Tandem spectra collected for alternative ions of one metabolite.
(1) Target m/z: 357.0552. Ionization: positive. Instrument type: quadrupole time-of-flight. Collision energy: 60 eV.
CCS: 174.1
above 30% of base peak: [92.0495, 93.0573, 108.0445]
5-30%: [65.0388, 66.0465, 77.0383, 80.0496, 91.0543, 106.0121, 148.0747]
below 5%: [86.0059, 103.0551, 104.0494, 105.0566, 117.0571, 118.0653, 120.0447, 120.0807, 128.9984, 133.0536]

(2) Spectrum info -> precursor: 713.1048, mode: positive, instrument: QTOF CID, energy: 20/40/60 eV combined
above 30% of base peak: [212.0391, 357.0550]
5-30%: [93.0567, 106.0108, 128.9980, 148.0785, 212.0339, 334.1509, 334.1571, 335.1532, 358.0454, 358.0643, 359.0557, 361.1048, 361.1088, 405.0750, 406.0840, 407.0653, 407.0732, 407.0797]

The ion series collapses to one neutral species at 356.0479 from 357.0552 as [M+H]+, 356.0488 from 713.1048 as [2M+H]+.
{"formula": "C12H15F3N2O3S2", "fragments": "from the [M+H]+ precursor, 148.0747 C9H10NO+, 106.0121 C3H5FNS+, 93.0573 C6H7N+, 92.0495 C6H6N+, 77.0383 C6H5+", "name": "N-[4-({2-[(trifluoromethyl)sulfanyl]ethyl}sulfamoyl)phenyl]propanamide", "smiles": "CCC(=O)Nc1ccc(S(=O)(=O)NCCSC(F)(F)F)cc1"}
